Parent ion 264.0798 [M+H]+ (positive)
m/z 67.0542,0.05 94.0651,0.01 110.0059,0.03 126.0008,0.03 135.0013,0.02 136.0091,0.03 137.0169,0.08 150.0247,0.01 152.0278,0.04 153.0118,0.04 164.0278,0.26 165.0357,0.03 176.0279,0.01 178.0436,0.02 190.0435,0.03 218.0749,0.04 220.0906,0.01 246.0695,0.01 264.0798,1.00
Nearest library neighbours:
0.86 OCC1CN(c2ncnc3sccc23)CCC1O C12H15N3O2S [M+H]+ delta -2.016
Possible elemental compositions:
C9H17ClF3NS (+1.1 ppm), C12H13N3O2S (-1.2 ppm), C9H11F2N3O4 (+2.9 ppm), C12H10F5N (-3.1 ppm); 17 CHNOPSFCl formulas within 5 ppm
Which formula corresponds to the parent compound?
C12H13N3O2S
Substructure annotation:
carboxylic acid, piperidine, thiophene, pyrimidine
Structure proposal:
O=C(O)C1CCCN(c2ncnc3sccc23)C1
MS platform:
Orbitrap ID-X
Collision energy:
merged NCE 20/60
